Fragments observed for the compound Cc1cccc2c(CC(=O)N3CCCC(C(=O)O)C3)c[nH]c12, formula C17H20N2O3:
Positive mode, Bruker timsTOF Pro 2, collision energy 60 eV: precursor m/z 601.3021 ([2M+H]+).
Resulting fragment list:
130.088:80[C6H12NO2+] 144.081:999[C10H10N+] 156.066:112[C7H10NO3+] 172.079:98
Collision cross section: 230.4
